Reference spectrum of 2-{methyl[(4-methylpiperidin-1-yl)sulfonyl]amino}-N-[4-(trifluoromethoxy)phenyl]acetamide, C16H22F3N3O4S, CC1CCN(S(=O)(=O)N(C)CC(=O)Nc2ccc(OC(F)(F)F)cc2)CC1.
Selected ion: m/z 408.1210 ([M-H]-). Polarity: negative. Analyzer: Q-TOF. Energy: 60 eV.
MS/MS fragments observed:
63.963:999[O2S-] 64.971:601[HO2S-] 84.991:373[CF3O-] 92.990:584[CH3NO2S-] 93.997:427[CH4NO2S-] 109.008:193 134.023:60 134.027:24 162.060:220[C6H12NO2S-] 176.031:48 191.087:989 192.085:27 247.068:34 247.075:22
CCS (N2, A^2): 188.1
